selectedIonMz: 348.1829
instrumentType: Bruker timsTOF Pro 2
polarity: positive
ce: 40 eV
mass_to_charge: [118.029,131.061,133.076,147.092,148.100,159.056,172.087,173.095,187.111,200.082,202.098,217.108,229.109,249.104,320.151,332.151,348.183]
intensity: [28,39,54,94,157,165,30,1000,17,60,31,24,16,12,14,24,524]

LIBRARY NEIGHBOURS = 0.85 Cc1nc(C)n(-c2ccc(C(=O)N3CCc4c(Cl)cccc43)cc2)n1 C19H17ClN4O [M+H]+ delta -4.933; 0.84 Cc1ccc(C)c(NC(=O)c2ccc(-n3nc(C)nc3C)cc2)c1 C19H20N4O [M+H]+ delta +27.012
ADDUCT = [M+H]+
FORMULA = C20H21N5O
FRAGMENTS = 200.082 C11H10N3O+, 159.056 C9H7N2O+, 148.100 C9H12N2+, 147.092 C9H11N2+, 133.076 C8H9N2+
RDBE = 13
SMILES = Cc1nc(C)n(-c2ccc(C(=O)N3CCN(C)c4ccccc43)cc2)n1
